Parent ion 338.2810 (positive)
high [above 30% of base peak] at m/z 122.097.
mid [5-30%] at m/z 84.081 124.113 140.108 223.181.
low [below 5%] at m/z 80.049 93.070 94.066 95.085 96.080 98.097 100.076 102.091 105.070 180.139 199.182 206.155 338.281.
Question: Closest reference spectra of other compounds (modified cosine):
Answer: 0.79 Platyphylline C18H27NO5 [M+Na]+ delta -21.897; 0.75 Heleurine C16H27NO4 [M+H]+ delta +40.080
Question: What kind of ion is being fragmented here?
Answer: [M+H]+
Question: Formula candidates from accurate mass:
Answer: C12H35N9S (+0.3 ppm), C19H35N3O2 (+2.4 ppm), C14H36ClN7 (+4.9 ppm), C24H35N (-9.6 ppm), C17H34F3N3 (+9.6 ppm); 8 CHNOPSFCl formulas within 10 ppm
Question: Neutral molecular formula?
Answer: C19H35N3O2
Question: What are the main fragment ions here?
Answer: 223.181 C13H23N2O+, 140.108 C8H14NO+, 124.113 C8H14N+, 122.097 C8H12N+, 84.081 C5H10N+
Question: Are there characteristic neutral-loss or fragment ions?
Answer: 84.081 = tetrahydropyridinium (piperidine type)
Question: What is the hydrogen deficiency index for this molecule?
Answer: 4
Question: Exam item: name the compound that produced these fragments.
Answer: 1-{2-[(2,6-dimethylmorpholin-4-yl)methyl]pyrrolidin-1-yl}-3-(piperidin-4-yl)propan-1-one
Question: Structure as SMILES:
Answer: CC1CN(CC2CCCN2C(=O)CCC2CCNCC2)CC(C)O1
Question: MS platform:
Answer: Bruker timsTOF Pro 2
Question: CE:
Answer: 40 eV
Question: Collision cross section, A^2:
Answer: 186.9
